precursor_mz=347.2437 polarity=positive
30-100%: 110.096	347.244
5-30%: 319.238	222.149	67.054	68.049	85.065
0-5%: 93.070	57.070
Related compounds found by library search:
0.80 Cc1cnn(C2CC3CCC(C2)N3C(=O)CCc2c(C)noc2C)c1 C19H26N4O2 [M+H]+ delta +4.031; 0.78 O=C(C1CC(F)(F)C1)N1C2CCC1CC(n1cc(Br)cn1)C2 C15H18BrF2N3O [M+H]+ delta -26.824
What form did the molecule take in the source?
[M+H]+
neutral_monoisotopic_mass:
346.2369
Provide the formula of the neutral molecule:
C19H30N4O2
Annotation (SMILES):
C1C2CCC(CC1n1cc(C(C)(C)C)nn1)N2C(=O)C1CCOCC1
Instrument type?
Orbitrap ID-X
Energy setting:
stepped or merged NCE 20/30/60
